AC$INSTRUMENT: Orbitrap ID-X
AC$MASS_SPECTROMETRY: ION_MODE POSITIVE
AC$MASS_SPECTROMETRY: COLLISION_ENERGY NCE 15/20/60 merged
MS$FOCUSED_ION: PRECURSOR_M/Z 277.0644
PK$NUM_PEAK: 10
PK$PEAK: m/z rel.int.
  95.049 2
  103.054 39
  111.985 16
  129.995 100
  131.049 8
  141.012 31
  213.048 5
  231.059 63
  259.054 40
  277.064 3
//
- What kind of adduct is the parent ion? [M+H]+
- State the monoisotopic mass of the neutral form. 276.0569
- What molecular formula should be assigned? C13H12N2O3S
- So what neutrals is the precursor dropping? H2O (water) to 259.054, CH2O2 (formic acid (or H2O + CO)) to 231.059
- Identify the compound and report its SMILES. O=C(NCC(C(=O)O)c1ccccc1)c1cscn1
